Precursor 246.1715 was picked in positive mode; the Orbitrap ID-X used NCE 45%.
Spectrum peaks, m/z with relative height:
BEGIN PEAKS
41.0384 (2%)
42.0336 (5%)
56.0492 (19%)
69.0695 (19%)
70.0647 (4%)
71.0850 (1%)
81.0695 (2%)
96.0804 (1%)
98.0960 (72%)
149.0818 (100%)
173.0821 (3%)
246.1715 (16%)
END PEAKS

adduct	[M+H]+
neutral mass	245.1640
precursor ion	C13H20N5+
formula	C13H19N5
groups	secondary amine, aniline nitrogen, piperidine, pyrimidine
smiles	[nH]1ccc2c(N(C)C3CNCCC3C)ncnc12
